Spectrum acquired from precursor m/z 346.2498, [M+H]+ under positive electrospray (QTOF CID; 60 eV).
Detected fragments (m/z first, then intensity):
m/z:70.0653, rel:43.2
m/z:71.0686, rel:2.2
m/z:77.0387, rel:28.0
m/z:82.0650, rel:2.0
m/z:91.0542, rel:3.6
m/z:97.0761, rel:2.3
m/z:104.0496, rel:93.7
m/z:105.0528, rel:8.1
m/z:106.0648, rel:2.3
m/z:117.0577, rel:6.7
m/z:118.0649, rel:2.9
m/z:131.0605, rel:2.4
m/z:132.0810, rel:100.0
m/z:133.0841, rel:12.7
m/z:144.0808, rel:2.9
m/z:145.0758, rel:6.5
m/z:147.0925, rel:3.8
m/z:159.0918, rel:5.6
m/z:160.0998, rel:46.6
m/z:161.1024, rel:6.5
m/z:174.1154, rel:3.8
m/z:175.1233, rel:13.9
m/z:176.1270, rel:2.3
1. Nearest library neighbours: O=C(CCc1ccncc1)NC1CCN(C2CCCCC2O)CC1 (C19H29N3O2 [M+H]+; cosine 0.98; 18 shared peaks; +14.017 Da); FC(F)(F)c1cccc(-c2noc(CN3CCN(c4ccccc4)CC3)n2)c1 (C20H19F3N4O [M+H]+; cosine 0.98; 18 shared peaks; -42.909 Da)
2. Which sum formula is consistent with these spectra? C20H31N3O2
3. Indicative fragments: 77.0387 = phenyl
4. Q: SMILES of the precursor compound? COCC1CCN(C(=O)CCN2CCN(c3ccccc3)CC2)CC1
